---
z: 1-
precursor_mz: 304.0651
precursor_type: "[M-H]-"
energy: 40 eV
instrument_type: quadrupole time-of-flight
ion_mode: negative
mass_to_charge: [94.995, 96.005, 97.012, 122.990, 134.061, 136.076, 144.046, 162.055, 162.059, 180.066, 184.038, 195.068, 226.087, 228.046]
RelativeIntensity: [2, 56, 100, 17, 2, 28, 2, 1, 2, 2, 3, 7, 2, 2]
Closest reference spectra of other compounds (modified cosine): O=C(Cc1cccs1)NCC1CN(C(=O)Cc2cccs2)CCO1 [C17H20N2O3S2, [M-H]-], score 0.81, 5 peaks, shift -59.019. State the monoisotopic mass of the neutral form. 305.0722. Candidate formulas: C15H15NO4S (+0.6 ppm), C19H7N5 (+7.3 ppm), C9H15ClF3N3O3 (-9.9 ppm); 53 CHNOPSFCl formulas within 10 ppm. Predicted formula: C15H15NO4S. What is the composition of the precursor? C15H14NO4S-. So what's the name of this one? 3-(methoxymethyl)-5-[2-(thiophen-2-yl)acetamido]benzoic acid. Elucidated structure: COCc1cc(NC(=O)Cc2cccs2)cc(C(=O)O)c1.
